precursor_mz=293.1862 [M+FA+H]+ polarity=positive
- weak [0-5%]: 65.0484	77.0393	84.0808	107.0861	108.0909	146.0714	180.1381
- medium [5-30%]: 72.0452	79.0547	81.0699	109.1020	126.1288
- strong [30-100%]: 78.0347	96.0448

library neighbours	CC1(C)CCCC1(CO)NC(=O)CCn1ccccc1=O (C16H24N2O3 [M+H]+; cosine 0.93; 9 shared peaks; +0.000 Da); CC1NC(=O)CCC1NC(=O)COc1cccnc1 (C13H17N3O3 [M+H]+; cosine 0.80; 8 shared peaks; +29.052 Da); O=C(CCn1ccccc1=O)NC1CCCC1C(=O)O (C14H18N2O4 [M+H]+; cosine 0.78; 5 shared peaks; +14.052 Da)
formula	C15H22N2O
smiles	Cc1cccc(C2CCCCN2C(=O)CN)c1C
instrument	Bruker timsTOF Pro 2
collision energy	60 eV
ccs	170.5
